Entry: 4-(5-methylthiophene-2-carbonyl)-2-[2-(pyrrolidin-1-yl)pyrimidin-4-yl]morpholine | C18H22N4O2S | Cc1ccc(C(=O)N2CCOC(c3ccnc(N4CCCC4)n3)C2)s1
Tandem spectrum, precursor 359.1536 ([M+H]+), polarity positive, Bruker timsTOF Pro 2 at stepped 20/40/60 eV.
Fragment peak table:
359.1543:64 261.1344:2 192.1137:25 190.0979:4 170.0453:3 168.0482:54 150.0667:14 127.0027:5 125.0060:100 108.0560:3[C5H6N3+] 97.0110:5[C5H5S+]
